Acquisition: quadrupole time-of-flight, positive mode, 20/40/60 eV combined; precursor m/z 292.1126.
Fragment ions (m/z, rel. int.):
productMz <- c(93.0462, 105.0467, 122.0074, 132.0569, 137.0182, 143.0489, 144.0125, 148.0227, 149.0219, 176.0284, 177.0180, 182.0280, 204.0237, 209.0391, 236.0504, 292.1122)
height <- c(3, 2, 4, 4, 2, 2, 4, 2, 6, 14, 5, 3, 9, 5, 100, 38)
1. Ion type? [M+H]+
2. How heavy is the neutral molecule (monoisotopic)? 291.1041
3. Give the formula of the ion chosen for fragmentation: C14H18N3O2S+
4. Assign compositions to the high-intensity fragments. 236.0504 C10H10N3O2S+, 204.0237 C9H6N3OS+, 176.0284 C8H6N3S+, 144.0125 C5H6NO2S+, 122.0074 C6H4NS+
5. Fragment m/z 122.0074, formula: C6H4NS+
6. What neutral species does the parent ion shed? C4H8 (butene) to 236.0504
7. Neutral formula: C14H17N3O2S
8. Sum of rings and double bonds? 8
9. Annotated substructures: ester, methoxy, pyrazole, thiazole
10. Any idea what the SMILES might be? COC(=O)c1cnc(C=Cc2cnn(C(C)(C)C)c2)s1
